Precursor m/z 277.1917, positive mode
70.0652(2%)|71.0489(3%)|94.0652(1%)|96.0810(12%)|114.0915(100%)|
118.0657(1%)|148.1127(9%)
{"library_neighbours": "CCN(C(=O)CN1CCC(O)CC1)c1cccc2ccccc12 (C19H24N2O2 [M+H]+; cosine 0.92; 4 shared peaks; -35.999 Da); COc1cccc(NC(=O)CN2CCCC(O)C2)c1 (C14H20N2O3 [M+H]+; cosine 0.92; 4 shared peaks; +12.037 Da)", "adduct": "[M+H]+", "neutral_mass": "276.1838", "candidate_formulas": "C16H24N2O2 (+2.3 ppm), C14H29O3P (-3.6 ppm), C13H28N2O2S (-9.9 ppm); 8 CHNOPSFCl formulas within 10 ppm", "formula": "C16H24N2O2", "rdbe": "6", "smiles": "CC(C)c1cccc(NC(=O)CN2CCC(O)CC2)c1", "instrument": "Bruker timsTOF Pro 2", "collision_energy": "40 eV", "ccs": "172.7"}
